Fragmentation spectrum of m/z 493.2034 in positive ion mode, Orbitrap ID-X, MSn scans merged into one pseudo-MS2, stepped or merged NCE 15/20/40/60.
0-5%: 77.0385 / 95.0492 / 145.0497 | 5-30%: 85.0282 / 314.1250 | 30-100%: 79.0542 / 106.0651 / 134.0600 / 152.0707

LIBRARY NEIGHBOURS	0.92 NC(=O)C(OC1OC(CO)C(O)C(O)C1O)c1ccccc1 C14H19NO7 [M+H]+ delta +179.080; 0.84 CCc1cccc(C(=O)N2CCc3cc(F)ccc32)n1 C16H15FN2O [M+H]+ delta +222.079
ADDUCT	[M+NH4]+
CANDIDATE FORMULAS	C20H29NO12 (+1.3 ppm), C13H31FN9O3PS2 (-3.6 ppm), C22H26F5N3OS (-4.4 ppm), C24H24F3N3O4 (-4.9 ppm); 130 CHNOPSFCl formulas within 5 ppm
FORMULA	C20H29NO12
FRAGMENTS	314.1250 C14H20NO7+, 152.0707 C8H10NO2+, 134.0600 C8H8NO+, 106.0651 C7H8N+, 85.0282 C4H5O2+, 79.0542 C6H7+, 77.0385 C6H5+
DIAGNOSTIC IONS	77.0385 = phenyl
SMILES	NC(=O)C(OC1OC(COC2OC(CO)C(O)C(O)C2O)C(O)C(O)C1O)c1ccccc1
